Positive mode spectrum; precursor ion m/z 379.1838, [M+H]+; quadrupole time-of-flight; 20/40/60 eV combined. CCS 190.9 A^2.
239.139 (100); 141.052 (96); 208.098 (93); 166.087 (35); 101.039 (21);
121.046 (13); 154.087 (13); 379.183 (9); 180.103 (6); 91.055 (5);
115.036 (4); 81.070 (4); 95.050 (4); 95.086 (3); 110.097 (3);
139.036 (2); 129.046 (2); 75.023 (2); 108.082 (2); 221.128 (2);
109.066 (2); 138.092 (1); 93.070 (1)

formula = C20H24F2N2O3
fragments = 239.139 C12H19N2O3+; 208.098 C11H14NO3+; 141.052 C8H7F2+; 115.036 C6H5F2+; 81.070 C6H9+
smiles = CC(c1ccc(F)c(F)c1)N(C)C(=O)CCN1C(=O)C2CCCCC2C1=O
